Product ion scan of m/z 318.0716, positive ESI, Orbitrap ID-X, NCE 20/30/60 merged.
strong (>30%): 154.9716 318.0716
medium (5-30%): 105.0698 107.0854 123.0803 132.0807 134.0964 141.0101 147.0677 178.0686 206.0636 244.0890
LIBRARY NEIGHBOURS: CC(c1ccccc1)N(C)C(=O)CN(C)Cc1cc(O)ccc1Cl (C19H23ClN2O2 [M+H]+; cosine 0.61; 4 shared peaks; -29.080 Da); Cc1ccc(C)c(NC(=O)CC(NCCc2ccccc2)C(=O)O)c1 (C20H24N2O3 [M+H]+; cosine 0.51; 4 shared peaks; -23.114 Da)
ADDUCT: [M+H]+
FORMULA: C17H16ClNOS
FRAGMENTS: 244.0890 C15H15ClN+; 154.9716 C7H4ClS+; 132.0807 C9H10N+
SMILES: Cc1cc(C)cc(N2C(=O)CSC2c2ccccc2Cl)c1
